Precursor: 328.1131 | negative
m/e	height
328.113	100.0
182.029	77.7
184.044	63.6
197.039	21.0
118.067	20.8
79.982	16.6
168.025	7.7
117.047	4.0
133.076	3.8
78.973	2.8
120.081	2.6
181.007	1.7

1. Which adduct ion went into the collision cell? [M-H]-
2. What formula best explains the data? C17H19N3O2S
3. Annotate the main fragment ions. 197.039 C8H9N2O2S-, 184.044 C8H10NO2S-, 182.029 C8H8NO2S-, 118.067 C8H8N-, 79.982 H2NO2S-
4. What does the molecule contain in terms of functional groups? tertiary amine, nitrile, sulfonamide, benzene ring
5. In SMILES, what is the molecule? CC(c1cccc(S(N)(=O)=O)c1)N(C)Cc1ccc(C#N)cc1
6. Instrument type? Bruker timsTOF Pro 2
7. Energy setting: stepped 20/40/60 eV
8. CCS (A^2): 182.3
